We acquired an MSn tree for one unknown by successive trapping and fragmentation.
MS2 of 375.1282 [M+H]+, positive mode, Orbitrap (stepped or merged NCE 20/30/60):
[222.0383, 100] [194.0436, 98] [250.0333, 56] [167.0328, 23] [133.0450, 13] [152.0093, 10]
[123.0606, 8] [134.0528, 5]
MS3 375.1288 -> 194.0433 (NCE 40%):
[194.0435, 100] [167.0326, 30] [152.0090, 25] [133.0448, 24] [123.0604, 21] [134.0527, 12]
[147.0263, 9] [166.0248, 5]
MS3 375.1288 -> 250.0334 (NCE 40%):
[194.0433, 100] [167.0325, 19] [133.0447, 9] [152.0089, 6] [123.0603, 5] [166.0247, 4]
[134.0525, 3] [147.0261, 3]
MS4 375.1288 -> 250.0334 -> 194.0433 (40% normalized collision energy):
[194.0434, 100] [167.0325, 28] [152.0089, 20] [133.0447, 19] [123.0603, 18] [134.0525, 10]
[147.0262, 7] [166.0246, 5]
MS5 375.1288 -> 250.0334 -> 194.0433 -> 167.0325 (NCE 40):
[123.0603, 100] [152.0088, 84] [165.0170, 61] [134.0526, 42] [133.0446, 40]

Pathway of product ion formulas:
C18H20FN4O2S+ -(C8H11N3O2)-> C10H9FNS+
C18H20FN4O2S+ -(C6H11N3)-> C12H9FNO2S+ -(C2O2)-> C10H9FNS+ -(CHN)-> C9H8FS+
Identify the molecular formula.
C18H19FN4O2S
Compound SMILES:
CCc1nn(C)cc1NC(=O)Cn1c(-c2ccc(F)cc2)c(C)sc1=O
